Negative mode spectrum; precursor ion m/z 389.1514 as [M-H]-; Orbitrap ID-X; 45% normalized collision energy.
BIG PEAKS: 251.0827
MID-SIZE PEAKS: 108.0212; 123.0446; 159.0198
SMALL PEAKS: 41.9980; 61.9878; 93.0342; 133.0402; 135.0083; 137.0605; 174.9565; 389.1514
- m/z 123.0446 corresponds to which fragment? C7H7O2-
- What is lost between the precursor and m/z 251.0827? C8H10O2
- Motif-indicating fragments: 41.9980 = cyanate
- Best-fit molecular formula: C23H22N2O4
- Substructures: amide; methoxy; benzene ring
- What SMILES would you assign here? c1cccc(C(=O)Nc2cccc(NC(=O)c3c(OC)cccc3OC)c2)c1C
